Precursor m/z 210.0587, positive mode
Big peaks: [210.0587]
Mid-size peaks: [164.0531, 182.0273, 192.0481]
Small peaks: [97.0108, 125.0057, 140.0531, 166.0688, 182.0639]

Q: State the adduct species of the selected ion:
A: [M+H]+
Q: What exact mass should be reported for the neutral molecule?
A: 209.0510
Q: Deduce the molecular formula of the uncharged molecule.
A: C10H11NO2S
Q: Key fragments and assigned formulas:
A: 192.0481 C10H10NOS+; 182.0273 C8H8NO2S+; 164.0531 C9H10NS+; 140.0531 C7H10NS+
Q: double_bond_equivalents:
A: 6
Q: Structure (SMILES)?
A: O=C(O)c1sc(C2CC2)nc1C1CC1
Q: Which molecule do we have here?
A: dicyclopropyl-1,3-thiazole-5-carboxylic acid
Q: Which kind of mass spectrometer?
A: Orbitrap ID-X
Q: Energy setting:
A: NCE 20%
